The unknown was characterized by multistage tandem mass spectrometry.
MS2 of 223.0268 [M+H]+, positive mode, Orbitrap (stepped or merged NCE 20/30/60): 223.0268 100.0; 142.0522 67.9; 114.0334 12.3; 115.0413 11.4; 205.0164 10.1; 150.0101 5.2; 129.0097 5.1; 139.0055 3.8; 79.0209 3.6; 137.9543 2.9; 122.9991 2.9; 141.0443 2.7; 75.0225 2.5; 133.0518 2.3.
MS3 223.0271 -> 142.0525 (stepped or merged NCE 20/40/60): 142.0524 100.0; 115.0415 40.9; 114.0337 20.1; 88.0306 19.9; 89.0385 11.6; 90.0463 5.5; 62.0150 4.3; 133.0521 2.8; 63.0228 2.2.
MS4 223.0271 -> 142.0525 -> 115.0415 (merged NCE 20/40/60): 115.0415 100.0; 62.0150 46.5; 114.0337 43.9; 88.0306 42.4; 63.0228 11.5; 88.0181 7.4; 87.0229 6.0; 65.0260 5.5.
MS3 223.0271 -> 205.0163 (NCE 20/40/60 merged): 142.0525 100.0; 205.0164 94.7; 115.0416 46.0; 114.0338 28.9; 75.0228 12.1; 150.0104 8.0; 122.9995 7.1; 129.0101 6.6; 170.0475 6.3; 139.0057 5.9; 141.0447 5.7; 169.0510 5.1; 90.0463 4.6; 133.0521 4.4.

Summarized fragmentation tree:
C10H8ClN2O2+ -(CH2ClO2)-> C9H6N2+ -(CHN)-> C8H5N+
C10H8ClN2O2+ -(H2O)-> C10H6ClN2O+
formula	C10H7ClN2O2
smiles	O=C(O)c1ccn(-c2cccc(Cl)c2)n1
